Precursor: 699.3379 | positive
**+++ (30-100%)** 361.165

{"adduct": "[2M+Na]+", "formula": "C19H22N4O2", "instrument": "Bruker timsTOF Pro 2", "collision_energy": "40 eV", "ccs": "257.7"}
